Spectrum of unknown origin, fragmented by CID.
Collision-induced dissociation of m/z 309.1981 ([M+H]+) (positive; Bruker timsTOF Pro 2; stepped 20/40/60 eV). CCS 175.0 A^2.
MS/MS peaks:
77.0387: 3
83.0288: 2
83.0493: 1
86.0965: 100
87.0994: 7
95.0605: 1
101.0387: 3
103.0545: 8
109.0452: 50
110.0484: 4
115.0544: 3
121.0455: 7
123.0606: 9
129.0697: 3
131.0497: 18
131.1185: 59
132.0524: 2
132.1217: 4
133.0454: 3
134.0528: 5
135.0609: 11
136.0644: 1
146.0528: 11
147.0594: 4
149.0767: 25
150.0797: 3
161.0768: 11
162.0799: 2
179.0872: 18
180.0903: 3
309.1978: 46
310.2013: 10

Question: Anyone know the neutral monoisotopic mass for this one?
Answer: 308.1900
Question: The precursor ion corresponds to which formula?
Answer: C17H26FN2O2+
Question: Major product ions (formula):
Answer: 179.0872 C11H12FO+, 161.0768 C11H10F+, 149.0767 C10H10F+, 146.0528 C10H7F+, 131.1185 C6H15N2O+, 131.0497 C9H7O+, 109.0452 C7H6F+, 86.0965 C5H12N+
Question: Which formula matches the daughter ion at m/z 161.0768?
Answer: C11H10F+
Question: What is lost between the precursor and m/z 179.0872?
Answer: C6H14N2O
Question: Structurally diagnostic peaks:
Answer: 109.0452 = fluorobenzyl
Question: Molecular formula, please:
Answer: C17H25FN2O2
Question: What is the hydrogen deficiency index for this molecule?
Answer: 6
Question: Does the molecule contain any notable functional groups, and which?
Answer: amide, tertiary amine, benzene ring, aryl fluoride
Question: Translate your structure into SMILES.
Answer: CCN(CC)CC(=O)NC1(c2cccc(F)c2)CCOCC1
